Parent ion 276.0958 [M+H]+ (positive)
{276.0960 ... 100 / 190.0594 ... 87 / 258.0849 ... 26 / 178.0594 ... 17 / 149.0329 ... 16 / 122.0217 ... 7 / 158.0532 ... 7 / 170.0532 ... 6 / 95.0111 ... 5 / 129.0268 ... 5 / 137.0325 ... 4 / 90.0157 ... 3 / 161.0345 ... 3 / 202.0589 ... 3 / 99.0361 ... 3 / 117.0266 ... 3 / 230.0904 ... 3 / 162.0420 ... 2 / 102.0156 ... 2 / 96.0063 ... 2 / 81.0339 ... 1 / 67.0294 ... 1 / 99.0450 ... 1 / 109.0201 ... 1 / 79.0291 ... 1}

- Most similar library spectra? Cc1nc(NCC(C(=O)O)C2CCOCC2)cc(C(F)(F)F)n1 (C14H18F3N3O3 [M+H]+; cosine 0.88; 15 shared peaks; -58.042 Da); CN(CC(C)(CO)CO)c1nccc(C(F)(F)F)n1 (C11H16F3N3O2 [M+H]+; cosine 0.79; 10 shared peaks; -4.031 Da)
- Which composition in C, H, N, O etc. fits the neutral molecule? C11H12F3N3O2
- Determine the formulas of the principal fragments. 258.0849 C11H11F3N3O+; 202.0589 C8H7F3N3+; 190.0594 C7H7F3N3+; 178.0594 C6H7F3N3+; 161.0345 C8H5N2O2+; 149.0329 C5H4F3N2+
- Write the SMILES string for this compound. Cc1nc(NCC2(C(=O)O)CC2)cc(C(F)(F)F)n1
- Instrument: Bruker timsTOF Pro 2
- Collision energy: 20/40/60 eV combined
- Collision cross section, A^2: 158.8
